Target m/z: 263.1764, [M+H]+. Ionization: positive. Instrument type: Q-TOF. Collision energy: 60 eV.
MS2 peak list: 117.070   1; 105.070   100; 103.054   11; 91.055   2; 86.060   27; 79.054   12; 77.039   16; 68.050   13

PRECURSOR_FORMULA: C15H23N2O2+. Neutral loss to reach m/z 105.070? C7H14N2O2. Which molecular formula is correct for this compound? C15H22N2O2. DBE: 6. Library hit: 4-hydroxy-N-[1-(2-methylphenyl)propan-2-yl]pyrrolidine-2-carboxamide. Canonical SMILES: Cc1ccccc1CC(C)NC(=O)C1CC(O)CN1.
